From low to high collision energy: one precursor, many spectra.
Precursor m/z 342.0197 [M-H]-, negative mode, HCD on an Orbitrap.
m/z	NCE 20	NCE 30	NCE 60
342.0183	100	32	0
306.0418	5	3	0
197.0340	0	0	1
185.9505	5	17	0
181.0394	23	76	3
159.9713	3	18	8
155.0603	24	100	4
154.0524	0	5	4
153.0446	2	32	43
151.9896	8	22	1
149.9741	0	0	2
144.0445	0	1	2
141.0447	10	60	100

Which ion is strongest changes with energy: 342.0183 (C17H10Cl2N3O-) at the low end, 141.0447 (C9H5N2-) at the high end.
FRAGMENTS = 185.9505 C7H2Cl2NO-; 181.0394 C11H5N2O-; 159.9713 C6H4Cl2N-; 155.0603 C10H7N2-; 153.0446 C10H5N2-; 151.9896 C7H3ClNO-; 141.0447 C9H5N2-
FORMULA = C17H11Cl2N3O
SMILES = N#Cc1cn(CC(=O)Nc2cccc(Cl)c2Cl)c2ccccc12
NAME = 2-(3-cyano-1H-indol-1-yl)-N-(2,3-dichlorophenyl)acetamide
